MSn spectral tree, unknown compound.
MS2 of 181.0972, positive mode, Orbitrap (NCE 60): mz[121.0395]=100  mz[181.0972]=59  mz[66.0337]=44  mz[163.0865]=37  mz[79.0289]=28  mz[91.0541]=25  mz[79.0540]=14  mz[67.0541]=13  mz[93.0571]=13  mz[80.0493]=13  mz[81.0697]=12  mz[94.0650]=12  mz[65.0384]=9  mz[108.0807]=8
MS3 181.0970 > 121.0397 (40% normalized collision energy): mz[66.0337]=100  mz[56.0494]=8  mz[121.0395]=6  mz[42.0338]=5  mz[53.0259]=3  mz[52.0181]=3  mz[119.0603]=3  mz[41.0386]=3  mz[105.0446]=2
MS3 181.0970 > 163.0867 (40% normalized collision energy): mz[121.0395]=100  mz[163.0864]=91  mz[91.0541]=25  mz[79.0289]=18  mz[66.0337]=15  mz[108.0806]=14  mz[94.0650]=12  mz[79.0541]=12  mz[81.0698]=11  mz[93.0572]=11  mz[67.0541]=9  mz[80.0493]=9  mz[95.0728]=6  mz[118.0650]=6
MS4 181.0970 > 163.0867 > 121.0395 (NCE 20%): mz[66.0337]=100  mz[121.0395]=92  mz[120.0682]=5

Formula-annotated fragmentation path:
C9H13N2O2+ -(C3H8O)-> C6H5N2O+
C9H13N2O2+ -(H2O)-> C9H11N2O+ -(C3H6)-> C6H5N2O+
Question: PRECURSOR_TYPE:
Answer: [M+H]+
Question: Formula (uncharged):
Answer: C9H12N2O2
Question: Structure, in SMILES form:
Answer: [nH]1nc(C(=O)O)c2c1CCC(C)C2
